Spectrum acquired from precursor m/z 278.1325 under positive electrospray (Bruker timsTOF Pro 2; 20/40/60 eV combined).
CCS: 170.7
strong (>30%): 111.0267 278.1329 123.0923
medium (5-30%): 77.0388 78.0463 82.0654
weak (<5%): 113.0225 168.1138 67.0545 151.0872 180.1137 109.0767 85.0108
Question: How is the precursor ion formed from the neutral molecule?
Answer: [M+H]+
Question: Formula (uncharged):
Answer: C14H19N3OS
Question: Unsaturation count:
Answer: 7
Question: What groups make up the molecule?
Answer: amide; thiophene; pyrazole
Question: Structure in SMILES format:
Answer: Cc1ccc(CNC(=O)Cc2c(C)nn(C)c2C)s1
